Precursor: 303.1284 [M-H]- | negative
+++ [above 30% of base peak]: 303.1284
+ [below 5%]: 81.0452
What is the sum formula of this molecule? C15H20N4OS. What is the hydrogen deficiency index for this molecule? 8. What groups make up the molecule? urea, piperidine, thiophene, imidazole. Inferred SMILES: N(C(=O)N1CCC(Cn2ccnc2C)CC1)c1cccs1. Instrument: Orbitrap ID-X. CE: NCE 20%.
